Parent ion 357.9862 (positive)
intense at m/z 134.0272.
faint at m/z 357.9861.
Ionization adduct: [M+H]+. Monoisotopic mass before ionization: 356.9783. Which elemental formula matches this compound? C12H12BrN3O3S. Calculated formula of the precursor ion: C12H13BrN3O3S+. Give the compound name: 2-{[3-(2-bromophenyl)-1,2,4-oxadiazol-5-yl]methyl}-1lambda6,2-thiazolidine-1,1-dione. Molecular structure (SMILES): O=S1(=O)CCCN1Cc1nc(-c2ccccc2Br)no1. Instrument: Bruker timsTOF Pro 2. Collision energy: 20 eV. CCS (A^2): 165.3.
